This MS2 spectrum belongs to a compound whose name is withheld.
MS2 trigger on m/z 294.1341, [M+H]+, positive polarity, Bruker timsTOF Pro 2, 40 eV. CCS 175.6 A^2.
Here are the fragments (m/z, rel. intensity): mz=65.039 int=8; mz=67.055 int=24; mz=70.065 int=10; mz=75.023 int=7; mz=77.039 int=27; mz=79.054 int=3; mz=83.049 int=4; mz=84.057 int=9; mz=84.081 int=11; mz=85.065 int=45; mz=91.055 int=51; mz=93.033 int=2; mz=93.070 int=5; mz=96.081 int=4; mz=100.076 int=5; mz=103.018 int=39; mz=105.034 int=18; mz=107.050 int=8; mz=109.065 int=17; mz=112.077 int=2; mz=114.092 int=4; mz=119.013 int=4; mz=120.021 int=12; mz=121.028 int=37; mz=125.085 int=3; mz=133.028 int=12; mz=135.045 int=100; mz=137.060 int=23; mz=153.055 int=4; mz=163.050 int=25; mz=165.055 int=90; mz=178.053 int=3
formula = C15H19NO5
groups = ester; amide; methoxy; benzene ring
smiles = COC(=O)c1ccc(OCC(=O)NCC2CCCO2)cc1
name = methyl 4-({[(oxolan-2-yl)methyl]carbamoyl}methoxy)benzoate
